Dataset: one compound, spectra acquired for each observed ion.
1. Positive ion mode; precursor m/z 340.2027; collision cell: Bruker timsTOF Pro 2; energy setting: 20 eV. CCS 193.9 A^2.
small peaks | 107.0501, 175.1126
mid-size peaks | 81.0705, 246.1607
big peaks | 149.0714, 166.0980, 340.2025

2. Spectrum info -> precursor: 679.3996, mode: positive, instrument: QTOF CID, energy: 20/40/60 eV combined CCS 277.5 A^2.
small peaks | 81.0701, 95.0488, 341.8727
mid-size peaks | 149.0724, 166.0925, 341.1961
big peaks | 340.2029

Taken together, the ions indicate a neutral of 339.1954 from 340.2027 as [M+H]+, 339.1962 from 679.3996 as [2M+H]+.
Question: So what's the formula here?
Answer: C20H25N3O2
Question: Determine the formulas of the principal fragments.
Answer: from the [2M+H]+ precursor, 340.2029 C20H26N3O2+, 149.0724 C8H9N2O+, 95.0488 C6H7O+, 81.0701 C6H9+
Question: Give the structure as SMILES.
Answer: O=C(NC1CCC(Oc2ccccc2)CC1)c1cc2n(n1)CCCC2
